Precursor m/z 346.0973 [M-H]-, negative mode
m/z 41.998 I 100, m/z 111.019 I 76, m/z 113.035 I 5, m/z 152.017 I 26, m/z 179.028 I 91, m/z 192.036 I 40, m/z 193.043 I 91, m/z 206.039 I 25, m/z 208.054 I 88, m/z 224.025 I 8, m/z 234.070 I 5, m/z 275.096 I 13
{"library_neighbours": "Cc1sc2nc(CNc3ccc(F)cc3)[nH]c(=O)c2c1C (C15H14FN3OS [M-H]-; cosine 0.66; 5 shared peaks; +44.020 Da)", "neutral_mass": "347.1052", "candidate_formulas": "C15H17N5O3S (-1.8 ppm), C9H16F3N5O6 (-2.0 ppm), C14H21NO7S (+2.0 ppm), C14H25Cl2F2NS (-2.0 ppm); 37 CHNOPSFCl formulas within 5 ppm", "formula": "C15H17N5O3S", "fragments": "193.043 C9H9N2OS-; 179.028 C8H7N2OS-; 41.998 CNO-", "rdbe": "10", "smiles": "Cc1sc2nc(CN3CCN4C(=O)NC(=O)C4C3)[nH]c(=O)c2c1C", "instrument": "Orbitrap ID-X", "collision_energy": "60% (normalized)"}
